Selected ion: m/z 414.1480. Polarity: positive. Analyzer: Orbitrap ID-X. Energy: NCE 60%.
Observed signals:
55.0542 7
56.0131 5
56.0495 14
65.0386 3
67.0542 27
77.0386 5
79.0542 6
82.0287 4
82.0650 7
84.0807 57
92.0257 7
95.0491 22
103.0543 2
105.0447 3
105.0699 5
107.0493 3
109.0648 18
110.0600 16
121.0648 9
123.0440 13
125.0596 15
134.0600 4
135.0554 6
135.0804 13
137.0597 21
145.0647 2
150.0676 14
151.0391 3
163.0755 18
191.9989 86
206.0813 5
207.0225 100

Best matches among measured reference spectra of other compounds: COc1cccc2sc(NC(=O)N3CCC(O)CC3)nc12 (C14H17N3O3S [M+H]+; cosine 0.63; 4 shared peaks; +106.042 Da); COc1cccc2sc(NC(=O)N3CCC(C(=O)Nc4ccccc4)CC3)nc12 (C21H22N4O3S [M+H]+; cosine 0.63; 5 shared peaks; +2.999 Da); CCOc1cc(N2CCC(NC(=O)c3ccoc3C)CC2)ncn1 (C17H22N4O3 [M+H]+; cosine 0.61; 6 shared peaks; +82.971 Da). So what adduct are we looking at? [M+H]+. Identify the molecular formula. C21H23N3O4S. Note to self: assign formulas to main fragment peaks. 207.0225 C9H7N2O2S+, 191.9989 C8H4N2O2S+, 163.0755 C10H11O2+, 137.0597 C8H9O2+, 109.0648 C7H9O+, 95.0491 C6H7O+, 84.0807 C5H10N+, 67.0542 C5H7+. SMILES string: COc1ccc(OC2CCN(C(=O)Nc3nc4c(OC)cccc4s3)CC2)cc1.
